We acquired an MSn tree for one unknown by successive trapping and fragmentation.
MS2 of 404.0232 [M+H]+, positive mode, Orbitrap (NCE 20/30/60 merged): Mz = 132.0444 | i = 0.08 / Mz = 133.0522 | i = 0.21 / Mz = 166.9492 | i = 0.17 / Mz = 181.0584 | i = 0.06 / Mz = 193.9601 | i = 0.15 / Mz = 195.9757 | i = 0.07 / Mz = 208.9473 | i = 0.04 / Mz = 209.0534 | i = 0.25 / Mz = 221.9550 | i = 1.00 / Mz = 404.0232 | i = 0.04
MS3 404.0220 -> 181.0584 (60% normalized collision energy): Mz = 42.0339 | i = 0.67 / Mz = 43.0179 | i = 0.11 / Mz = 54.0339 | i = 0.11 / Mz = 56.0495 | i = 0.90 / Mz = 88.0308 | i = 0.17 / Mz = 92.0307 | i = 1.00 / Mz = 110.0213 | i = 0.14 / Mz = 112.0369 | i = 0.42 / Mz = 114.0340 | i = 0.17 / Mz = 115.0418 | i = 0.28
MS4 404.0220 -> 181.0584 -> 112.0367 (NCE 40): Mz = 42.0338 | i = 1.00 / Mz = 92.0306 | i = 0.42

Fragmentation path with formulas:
C15H14BrF3N3O2+ -(C9H6BrNO)-> C6H8F3N2O+ -(C3H3NO)-> C3H5F3N+
Candidate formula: C15H13BrF3N3O2. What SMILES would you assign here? O=C(NC1CCN(CC(F)(F)F)C1=O)c1[nH]c2ccccc2c1Br. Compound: 3-bromo-N-[2-oxo-1-(2,2,2-trifluoroethyl)pyrrolidin-3-yl]-1H-indole-2-carboxamide.
